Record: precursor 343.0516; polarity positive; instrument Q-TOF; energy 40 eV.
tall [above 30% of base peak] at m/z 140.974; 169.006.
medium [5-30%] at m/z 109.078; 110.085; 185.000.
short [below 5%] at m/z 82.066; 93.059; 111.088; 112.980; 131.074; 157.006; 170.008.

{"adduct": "[M+H]+", "neutral_mass": "342.0441", "precursor_ion": "C14H16ClN2O4S+", "formula": "C14H15ClN2O4S", "rdbe": "8", "smiles": "O1CCOc2cc(S(=O)(=O)NC3(C#N)CC3(C)C)c(Cl)cc21"}
